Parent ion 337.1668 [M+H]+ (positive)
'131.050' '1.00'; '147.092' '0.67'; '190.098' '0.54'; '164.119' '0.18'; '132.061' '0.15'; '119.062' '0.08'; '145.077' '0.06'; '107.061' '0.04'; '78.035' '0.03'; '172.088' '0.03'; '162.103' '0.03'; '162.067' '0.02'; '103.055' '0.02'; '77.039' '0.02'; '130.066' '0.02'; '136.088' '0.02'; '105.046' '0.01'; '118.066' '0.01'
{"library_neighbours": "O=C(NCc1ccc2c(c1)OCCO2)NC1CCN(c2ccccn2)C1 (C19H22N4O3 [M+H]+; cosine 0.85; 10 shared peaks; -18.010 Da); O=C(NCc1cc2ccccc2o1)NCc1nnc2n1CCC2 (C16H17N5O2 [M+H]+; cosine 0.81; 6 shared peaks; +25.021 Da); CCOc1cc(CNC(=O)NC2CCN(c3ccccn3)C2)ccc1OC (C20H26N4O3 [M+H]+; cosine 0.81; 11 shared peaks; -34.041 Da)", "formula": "C19H20N4O2", "fragments": "190.098 C10H12N3O+, 164.119 C9H14N3+, 147.092 C9H11N2+, 131.050 C9H7O+, 119.062 C7H7N2+", "rdbe": "12", "groups": "urea; benzene ring; pyridine; pyrrolidine; furan", "smiles": "c1ccc2oc(CNC(=O)NC3CCN(c4ccccn4)C3)cc2c1", "name": "3-[(1-benzofuran-2-yl)methyl]-1-[1-(pyridin-2-yl)pyrrolidin-3-yl]urea", "instrument": "Bruker timsTOF Pro 2", "collision_energy": "40 eV", "ccs": "173.5"}
